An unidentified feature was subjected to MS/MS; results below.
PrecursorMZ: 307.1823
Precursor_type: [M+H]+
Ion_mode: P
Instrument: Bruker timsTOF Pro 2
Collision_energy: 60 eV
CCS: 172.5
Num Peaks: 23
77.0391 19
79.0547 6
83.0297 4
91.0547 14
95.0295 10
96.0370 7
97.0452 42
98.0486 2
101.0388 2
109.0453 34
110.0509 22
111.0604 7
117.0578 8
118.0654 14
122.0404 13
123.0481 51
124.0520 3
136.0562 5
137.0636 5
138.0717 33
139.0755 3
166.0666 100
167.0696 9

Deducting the [M+H]+ adduct from the precursor gives 307.1823 - 1.0073 = 306.1750 Da.
At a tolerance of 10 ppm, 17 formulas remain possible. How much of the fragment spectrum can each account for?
C10H23FN8S -0.1 ppm, 58%
C17H23FN2O2 +2.2 ppm, 92%
C10H20F2N8O +7.2 ppm, 58%
C12H26N4O3S +8.0 ppm, 54%
C12H21F3N6 -9.7 ppm, 58%
With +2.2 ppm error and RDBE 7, C17H23FN2O2 fits the fragments better than the alternatives.
Identify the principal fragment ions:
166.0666 C9H9FNO+, loss of C8H15NO
138.0717 C8H9FN+, loss of C9H15NO2
123.0481 C7H6FN+, loss of C10H18NO2
109.0453 C7H6F+, loss of C10H18N2O2; fluorobenzyl
97.0452 C6H6F+, loss of C11H18N2O2
Fragments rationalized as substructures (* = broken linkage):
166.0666 *C(=O)c1ccc(N(C)C)cc1F
138.0717 *c1ccc(N(C)C)cc1F
97.0452 *c1ccc(*)c(F)c1
What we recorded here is 4-(dimethylamino)-2-fluoro-N-[3-(hydroxymethyl)bicyclo[2.2.1]heptan-2-yl]benzamide, with formula C17H23FN2O2 and SMILES CN(C)c1ccc(C(=O)NC2C3CCC(C3)C2CO)c(F)c1.
